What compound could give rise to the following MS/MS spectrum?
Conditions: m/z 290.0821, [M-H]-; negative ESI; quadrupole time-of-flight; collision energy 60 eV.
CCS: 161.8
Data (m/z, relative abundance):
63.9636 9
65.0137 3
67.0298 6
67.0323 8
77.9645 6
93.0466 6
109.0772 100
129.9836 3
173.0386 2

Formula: C10H17N3O5S
Groups: carboxylic acid; methoxy; sulfonamide; pyrazole
Name: 3-methoxy-2-[1-(propan-2-yl)-1H-pyrazole-4-sulfonamido]propanoic acid
Smiles: COCC(NS(=O)(=O)c1cnn(C(C)C)c1)C(=O)O
